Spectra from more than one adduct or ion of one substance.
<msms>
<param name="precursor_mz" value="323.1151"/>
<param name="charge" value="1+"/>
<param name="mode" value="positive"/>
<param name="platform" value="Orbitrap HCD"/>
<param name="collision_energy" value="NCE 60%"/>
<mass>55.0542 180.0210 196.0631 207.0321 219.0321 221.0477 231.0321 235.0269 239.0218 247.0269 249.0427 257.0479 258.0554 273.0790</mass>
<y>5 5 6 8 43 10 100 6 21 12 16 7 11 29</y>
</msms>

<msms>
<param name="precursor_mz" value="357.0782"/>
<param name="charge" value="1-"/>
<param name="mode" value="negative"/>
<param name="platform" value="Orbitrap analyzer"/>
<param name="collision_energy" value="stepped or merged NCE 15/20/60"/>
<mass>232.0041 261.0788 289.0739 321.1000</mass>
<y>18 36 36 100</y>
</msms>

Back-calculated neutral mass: 322.1078 from 323.1151 as [M+H]+, 322.1088 from 357.0782 as [M+Cl]-.
Which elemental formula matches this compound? C16H19ClN2O3
Which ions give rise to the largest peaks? from the [M+H]+ precursor, 273.0790 C15H14ClN2O+; 249.0427 C12H10ClN2O2+; 239.0218 C10H8ClN2O3+; 231.0321 C12H8ClN2O+; 219.0321 C11H8ClN2O+
What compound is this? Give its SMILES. CC(C)CCNc1c(C(=O)OC)c(=O)[nH]c2c(Cl)cccc12
Compound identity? METHYL 8-CHLORO-4-[(3-METHYLBUTYL)AMINO]-2-OXO-1,2-DIHYDROQUINOLINE-3-CARBOXYLATE
